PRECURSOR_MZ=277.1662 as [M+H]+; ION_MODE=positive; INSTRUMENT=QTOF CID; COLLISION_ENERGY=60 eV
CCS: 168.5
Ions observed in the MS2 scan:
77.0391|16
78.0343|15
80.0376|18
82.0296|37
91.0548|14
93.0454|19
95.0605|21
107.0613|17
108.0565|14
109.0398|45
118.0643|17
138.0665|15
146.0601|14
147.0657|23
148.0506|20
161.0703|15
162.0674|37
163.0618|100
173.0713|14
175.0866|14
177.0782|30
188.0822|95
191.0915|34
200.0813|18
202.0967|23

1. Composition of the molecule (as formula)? C14H20N4O2
2. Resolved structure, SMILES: n1oc2ncnc(N(C)CCC3CCOCC3)c2c1C
